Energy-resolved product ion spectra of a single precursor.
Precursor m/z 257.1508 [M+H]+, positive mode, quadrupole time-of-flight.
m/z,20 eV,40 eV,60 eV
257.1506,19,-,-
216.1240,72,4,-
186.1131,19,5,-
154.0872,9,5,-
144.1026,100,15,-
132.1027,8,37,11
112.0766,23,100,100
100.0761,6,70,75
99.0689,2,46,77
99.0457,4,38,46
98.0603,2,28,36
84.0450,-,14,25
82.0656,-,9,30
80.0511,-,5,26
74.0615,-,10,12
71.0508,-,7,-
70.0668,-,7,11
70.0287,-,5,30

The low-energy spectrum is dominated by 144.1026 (C7H14NO2+), the high-energy spectrum by 112.0766 (C6H10NO+).
fragments: 186.1131 C9H16NO3+, 144.1026 C7H14NO2+, 132.1027 C6H14NO2+, 112.0766 C6H10NO+, 100.0761 C5H10NO+, 99.0689 C5H9NO+, 99.0457 C5H7O2+, 98.0603 C5H8NO+
formula: C12H20N2O4
smiles: COCC1CN(C(=O)C2CN(C(C)=O)C2)CCO1
